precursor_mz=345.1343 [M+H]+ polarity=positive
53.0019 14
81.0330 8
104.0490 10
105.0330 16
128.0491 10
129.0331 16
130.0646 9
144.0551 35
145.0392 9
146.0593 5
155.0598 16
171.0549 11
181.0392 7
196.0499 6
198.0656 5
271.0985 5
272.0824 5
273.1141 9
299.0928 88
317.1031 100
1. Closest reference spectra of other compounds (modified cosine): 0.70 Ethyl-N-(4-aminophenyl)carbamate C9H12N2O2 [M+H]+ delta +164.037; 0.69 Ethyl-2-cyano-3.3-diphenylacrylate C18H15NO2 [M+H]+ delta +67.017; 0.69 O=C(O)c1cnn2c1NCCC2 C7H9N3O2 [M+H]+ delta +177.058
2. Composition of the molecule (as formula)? C20H16N4O2
3. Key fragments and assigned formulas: 317.1031 C18H13N4O2+; 299.0928 C18H11N4O+; 53.0019 C3HO+
4. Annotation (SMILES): CCOC(=O)c1cnc2nc(-c3ccccc3)nn2c1-c1ccccc1
5. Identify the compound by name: ethyl 2,7-diphenyl[1,2,4]triazolo[1,5-a]pyrimidine-6-carboxylate
6. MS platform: Orbitrap ID-X
7. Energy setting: NCE 60%
